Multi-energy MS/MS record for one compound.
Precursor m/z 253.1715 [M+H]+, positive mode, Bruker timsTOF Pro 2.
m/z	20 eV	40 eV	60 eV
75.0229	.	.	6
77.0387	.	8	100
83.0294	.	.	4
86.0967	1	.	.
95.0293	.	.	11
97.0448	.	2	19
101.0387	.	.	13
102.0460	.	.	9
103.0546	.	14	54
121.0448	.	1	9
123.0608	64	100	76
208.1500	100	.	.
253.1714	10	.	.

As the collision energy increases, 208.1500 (C13H19FN+) gives way to 77.0387 (C6H5+) as the dominant ion.
{"formula": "C14H21FN2O", "smiles": "CC(C)(C)C(NCc1cc(F)ccc1C)C(N)=O", "name": "2-{[(5-fluoro-2-methylphenyl)methyl]amino}-3,3-dimethylbutanamide"}
